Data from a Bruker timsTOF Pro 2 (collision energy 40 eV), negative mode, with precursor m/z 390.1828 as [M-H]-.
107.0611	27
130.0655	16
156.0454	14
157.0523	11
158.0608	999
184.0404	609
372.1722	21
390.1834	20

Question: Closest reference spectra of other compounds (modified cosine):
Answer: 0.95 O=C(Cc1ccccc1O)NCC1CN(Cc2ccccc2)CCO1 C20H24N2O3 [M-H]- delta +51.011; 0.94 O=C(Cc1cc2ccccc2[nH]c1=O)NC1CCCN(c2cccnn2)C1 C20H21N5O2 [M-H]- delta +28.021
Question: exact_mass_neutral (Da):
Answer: 391.1896
Question: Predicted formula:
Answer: C23H25N3O3
Question: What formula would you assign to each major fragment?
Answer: 184.0404 C11H6NO2-, 158.0608 C10H8NO-
Question: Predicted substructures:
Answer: amide; alcohol; aniline nitrogen; benzene ring; pyridine; piperidine
Question: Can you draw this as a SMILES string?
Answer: O=C(Cc1cc2ccccc2[nH]c1=O)Nc1ccccc1N1CCC(CO)CC1
Question: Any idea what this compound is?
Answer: N-{2-[4-(hydroxymethyl)piperidin-1-yl]phenyl}-2-(2-oxo-1,2-dihydroquinolin-3-yl)acetamide
